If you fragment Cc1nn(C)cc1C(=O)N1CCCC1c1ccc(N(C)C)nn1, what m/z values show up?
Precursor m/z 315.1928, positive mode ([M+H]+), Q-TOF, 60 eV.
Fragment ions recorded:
DOMINANT [> 30 %] at m/z 123.0559.
INTERMEDIATE [5–30 %] at m/z 91.0543 106.0651 118.0528 131.0609 132.0684 132.0810 133.0782 146.0712 160.0874 161.0953 176.1188.
